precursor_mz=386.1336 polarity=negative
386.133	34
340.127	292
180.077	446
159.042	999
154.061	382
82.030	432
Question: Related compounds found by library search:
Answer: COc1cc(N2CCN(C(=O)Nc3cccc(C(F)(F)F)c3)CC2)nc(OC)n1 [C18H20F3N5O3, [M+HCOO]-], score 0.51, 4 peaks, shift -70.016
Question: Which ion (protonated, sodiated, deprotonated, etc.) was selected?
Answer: [M+HCOO]-
Question: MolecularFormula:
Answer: C16H18F3N3O2
Question: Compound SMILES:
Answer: Cc1cc(CNC(=O)NC(C)Cc2ccc(C(F)(F)F)cc2)no1
Question: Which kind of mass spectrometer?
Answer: Bruker timsTOF Pro 2
Question: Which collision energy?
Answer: stepped 20/40/60 eV
Question: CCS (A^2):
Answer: 187.8
